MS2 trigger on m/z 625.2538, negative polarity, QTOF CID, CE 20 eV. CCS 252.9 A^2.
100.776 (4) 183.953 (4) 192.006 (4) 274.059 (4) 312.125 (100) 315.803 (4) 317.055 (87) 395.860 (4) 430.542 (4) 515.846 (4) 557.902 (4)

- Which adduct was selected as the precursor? [2M-H]-
- Determine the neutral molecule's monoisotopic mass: 313.1314
- Elemental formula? C18H19NO4
